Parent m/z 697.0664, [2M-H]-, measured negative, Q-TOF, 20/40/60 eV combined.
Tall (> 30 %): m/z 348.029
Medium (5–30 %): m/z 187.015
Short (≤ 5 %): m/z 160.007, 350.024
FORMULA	C12H13F2N3O3S2
GROUPS	amide; sulfone; thiophene; pyrazole
SMILES	Cn1nc(C(F)F)c2cc(C(=O)NC3CCS(=O)(=O)C3)sc21
NAME	3-(difluoromethyl)-N-(1,1-dioxo-1lambda6-thiolan-3-yl)-1-methyl-1H-thieno[2,3-c]pyrazole-5-carboxamide
